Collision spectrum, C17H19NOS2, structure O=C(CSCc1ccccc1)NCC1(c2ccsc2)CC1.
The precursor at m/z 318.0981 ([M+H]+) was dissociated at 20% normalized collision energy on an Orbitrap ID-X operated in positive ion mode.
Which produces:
MAJOR, > 30 %: [91.0541 154.0684]
MODERATE, 5–30 %: [137.0419 143.0855 182.0634 227.0889 244.1154 318.0980]
MINOR, ≤ 5 %: [92.0164 97.0106 102.0007 130.0321 149.0419 165.0369 300.0875]
